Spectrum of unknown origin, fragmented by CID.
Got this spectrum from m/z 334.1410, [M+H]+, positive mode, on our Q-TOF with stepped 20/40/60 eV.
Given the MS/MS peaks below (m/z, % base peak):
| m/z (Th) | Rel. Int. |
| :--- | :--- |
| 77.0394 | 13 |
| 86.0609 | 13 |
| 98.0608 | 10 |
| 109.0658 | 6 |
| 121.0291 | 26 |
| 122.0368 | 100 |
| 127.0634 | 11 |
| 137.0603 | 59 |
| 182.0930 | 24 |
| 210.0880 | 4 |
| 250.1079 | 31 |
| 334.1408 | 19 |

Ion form [M+H]+; neutral M computed as 334.1410 - 1.0073 = 333.1337.
formula_candidates=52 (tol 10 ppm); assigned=C16H19N3O5; error=+3.8 ppm; rdbe=9
Identify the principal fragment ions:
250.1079 C13H16NO4+, loss of C3H4N2O
182.0930 C8H12N3O2+, loss of C8H8O3
137.0603 C8H9O2+, loss of C8H11N3O3
122.0368 C5H4N3O+, loss of C11H16O4
121.0291 C7H5O2+, loss of C9H15N3O3
86.0609 C4H8NO+, loss of C12H12N2O4
77.0394 C6H5+, loss of C10H15N3O5; phenyl
Structural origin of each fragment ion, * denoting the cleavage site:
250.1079 *C1COCCN1C(=O)COc1ccccc1OC
137.0603 *COc1ccccc1OC
121.0291 *Oc1ccccc1OC
86.0609 *C1COCCN1*
The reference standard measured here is 2-(2-methoxyphenoxy)-1-[3-(3-methyl-1,2,4-oxadiazol-5-yl)morpholin-4-yl]ethan-1-one, C16H19N3O5, COc1ccccc1OCC(=O)N1CCOCC1c1nc(C)no1.
